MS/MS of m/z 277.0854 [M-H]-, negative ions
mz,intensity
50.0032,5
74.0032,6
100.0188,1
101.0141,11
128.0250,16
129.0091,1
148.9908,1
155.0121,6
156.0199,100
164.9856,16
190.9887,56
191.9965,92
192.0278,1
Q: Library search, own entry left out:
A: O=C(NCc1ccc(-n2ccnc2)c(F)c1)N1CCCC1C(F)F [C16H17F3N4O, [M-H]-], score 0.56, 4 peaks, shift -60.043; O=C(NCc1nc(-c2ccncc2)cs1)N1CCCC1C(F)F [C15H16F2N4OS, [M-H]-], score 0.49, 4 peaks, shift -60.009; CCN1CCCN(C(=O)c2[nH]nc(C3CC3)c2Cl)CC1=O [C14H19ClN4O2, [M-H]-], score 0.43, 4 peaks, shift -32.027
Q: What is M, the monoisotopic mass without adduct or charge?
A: 278.0934
Q: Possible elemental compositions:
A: C11H11FN6O2 (-0.3 ppm), C13H23ClS2 (-1.1 ppm), C13H15ClN4O (-2.7 ppm), C16H13F3O (+3.0 ppm), C10H15FN2O6 (+4.5 ppm); 17 CHNOPSFCl formulas within 5 ppm
Q: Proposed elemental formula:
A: C13H15ClN4O
Q: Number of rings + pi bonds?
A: 8
Q: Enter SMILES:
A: CN(CC1CC1)C(=O)Nc1ccc(Cl)c2cn[nH]c12
Q: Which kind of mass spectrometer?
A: Orbitrap ID-X
Q: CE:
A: NCE 60%
